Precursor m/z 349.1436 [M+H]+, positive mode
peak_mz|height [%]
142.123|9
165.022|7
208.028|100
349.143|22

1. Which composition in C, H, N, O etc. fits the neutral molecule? C17H21ClN4O2
2. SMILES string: O=C(NCc1cn2cc(Cl)ccc2n1)N1CCOC2(CCCC2)C1
3. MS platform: Bruker timsTOF Pro 2
4. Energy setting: 20 eV
5. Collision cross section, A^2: 186.9
